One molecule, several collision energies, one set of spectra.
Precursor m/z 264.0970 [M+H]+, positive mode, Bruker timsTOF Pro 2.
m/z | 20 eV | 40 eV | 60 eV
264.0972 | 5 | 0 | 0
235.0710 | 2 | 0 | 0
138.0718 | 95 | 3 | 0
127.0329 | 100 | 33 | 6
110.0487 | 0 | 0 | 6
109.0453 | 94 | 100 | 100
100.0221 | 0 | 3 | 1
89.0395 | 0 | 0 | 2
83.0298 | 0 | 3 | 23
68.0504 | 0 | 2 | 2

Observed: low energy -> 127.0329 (C5H7N2S+) base peak; high energy -> 109.0453 (C7H6F+) base peak.
Assign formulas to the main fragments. 138.0718 C8H9FN+; 127.0329 C5H7N2S+; 109.0453 C7H6F+
Deduce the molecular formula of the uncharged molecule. C13H14FN3S
Annotation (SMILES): Fc1ccccc1CNCc1nnc(C2CC2)s1
